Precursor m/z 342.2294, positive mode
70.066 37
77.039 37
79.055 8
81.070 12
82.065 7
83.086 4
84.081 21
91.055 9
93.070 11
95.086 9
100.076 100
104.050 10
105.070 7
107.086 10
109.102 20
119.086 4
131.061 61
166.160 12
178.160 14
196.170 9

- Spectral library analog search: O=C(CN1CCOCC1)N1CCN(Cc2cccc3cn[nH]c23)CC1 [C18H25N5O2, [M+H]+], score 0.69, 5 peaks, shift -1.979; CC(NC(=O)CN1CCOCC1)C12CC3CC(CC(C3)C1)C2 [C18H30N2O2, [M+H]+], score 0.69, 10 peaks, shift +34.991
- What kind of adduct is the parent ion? [M+H]+
- What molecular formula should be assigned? C19H27N5O
- MS2 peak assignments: 84.081 C5H10N+, 77.039 C6H5+, 70.066 C4H8N+
- What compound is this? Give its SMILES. CC1(O)CCCCC1C1CCCN1Cc1nnnn1-c1ccccc1
- MS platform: Bruker timsTOF Pro 2
- Collision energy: 60 eV
- Collision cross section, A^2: 184.5
